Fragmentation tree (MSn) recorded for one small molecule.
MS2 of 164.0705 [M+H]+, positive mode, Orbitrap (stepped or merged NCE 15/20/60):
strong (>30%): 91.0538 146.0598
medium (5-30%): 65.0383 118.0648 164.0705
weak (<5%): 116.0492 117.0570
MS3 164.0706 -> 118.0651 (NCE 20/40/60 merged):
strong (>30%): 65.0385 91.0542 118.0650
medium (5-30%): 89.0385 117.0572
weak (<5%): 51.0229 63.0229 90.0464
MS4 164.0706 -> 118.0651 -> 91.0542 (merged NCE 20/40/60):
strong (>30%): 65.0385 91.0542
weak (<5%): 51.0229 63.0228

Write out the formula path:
C9H10NO2+ -(CH2O2)-> C8H8N+ -(CHN)-> C7H7+
Assigned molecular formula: C9H9NO2. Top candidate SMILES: O=C(O)c1cccc2c1NCC2.
